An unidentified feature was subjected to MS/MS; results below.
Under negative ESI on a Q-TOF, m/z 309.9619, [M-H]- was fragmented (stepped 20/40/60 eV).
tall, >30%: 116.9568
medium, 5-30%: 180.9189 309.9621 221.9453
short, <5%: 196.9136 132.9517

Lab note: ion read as [M-H]-, so M = 309.9619 + 1.0073 = 310.9692 Da.
Elemental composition C9H10ClNO5S2 (+0.9 ppm, RDBE 5), picked from 59 formulas within 10 ppm.
Candidate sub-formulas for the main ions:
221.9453 C6H5ClNO2S2-, loss of C3H4O3
180.9189 C4H2ClO2S2-, loss of C5H7NO3
116.9568 C4H2ClS-, loss of C5H7NO5S
Bond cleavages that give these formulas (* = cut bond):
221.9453 *CCN(*)S(=O)(=O)c1sccc1Cl
180.9189 *S(=O)(=O)c1sccc1Cl
116.9568 *c1sccc1Cl
Solution: 4-[(3-chlorothiophen-2-yl)sulfonyl]morpholine-3-carboxylic acid (C9H10ClNO5S2), SMILES O=C(O)C1COCCN1S(=O)(=O)c1sccc1Cl.
